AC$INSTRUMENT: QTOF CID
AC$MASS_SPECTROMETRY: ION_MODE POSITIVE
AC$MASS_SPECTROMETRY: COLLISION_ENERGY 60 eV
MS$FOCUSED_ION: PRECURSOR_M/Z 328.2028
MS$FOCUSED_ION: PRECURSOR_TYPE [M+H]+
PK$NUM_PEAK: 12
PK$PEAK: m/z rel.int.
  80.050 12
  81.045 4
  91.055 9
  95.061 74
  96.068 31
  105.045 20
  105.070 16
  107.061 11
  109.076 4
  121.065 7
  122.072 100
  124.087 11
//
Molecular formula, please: C19H25N3O2
Tentative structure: c1cc(C(C)C)c(OC(C)C(=O)N2CCc3[nH]ncc3C2)cc1C
Identify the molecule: 2-[5-methyl-2-(propan-2-yl)phenoxy]-1-{1H,4H,5H,6H,7H-pyrazolo[4,3-c]pyridin-5-yl}propan-1-one
